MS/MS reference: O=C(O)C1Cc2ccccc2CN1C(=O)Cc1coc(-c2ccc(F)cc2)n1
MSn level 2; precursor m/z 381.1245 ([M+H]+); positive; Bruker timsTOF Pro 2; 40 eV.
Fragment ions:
121.045,27
130.065,13 [C9H8N+]
132.081,100 [C9H10N+]
148.056,13 [C9H7FN+]
158.060,10 [C10H8NO+]
176.051,14 [C10H7FNO+]
178.087,12 [C10H12NO2+]
